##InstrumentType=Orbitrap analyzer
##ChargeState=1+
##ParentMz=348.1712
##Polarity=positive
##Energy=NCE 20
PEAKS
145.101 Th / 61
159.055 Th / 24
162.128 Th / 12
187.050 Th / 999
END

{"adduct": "[M+H]+", "formula": "C21H21N3O2", "fragments": "187.050 C10H7N2O2+; 145.101 C11H13+", "smiles": "CC1(C)CN(C(=O)Cn2c(=O)cnc3ccccc32)C1c1ccccc1"}
